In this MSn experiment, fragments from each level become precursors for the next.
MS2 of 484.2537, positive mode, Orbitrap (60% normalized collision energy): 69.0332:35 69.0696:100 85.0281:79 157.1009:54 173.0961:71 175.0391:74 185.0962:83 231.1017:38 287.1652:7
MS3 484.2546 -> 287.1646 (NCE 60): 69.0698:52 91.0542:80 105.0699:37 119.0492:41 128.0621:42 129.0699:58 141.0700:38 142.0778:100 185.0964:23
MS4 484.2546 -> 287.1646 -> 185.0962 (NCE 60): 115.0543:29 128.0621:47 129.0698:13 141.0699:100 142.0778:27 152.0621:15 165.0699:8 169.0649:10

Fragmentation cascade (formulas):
C24H38NO9+ -(C6H15NO6)-> C18H23O3+ -(C5H10O2)-> C13H13O+
Which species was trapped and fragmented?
[M+NH4]+
Formula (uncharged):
C24H34O9
Translate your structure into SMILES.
CC(C)=CCc1cc(OC2OC(CO)C(O)C(O)C2O)cc(CC=C(C)C)c1C(O)C(=O)O
